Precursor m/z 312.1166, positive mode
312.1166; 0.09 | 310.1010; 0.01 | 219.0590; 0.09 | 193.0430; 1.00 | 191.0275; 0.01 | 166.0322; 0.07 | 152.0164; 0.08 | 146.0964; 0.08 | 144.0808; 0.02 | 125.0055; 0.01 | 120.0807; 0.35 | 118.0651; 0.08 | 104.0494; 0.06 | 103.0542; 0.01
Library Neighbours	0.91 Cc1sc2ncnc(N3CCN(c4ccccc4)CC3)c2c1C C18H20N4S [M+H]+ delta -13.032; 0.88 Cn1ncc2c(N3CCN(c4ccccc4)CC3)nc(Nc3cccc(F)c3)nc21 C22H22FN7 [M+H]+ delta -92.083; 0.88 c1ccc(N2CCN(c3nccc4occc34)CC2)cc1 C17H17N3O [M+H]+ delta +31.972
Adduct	[M+H]+
Formula	C17H17N3OS
Fragments	219.0590 C11H11N2OS+, 193.0430 C9H9N2OS+, 152.0164 C7H6NOS+, 146.0964 C10H12N+, 120.0807 C8H10N+, 118.0651 C8H8N+, 104.0494 C7H6N+
Name	2-(4-phenylpiperazin-1-yl)benzo[d]thiazol-6-ol
Smiles	c1(N2CCN(c3ccccc3)CC2)nc2ccc(O)cc2s1
Instrument	Orbitrap ID-X
Collision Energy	NCE 45
